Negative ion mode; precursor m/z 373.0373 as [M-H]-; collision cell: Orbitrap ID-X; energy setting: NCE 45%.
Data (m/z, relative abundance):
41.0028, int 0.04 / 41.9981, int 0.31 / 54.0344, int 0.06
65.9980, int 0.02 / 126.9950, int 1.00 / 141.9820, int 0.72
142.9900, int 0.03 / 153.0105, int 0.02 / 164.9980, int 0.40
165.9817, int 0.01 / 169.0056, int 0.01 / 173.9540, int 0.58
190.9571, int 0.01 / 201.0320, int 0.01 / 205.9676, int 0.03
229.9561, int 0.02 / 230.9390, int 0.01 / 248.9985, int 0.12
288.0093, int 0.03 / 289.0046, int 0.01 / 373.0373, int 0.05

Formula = C13H15ClN4O5S
Precursor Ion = C13H14ClN4O5S-
Smiles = COCCOc1ccc(Cl)cc1S(=O)(=O)NC(=O)c1cnnn1C
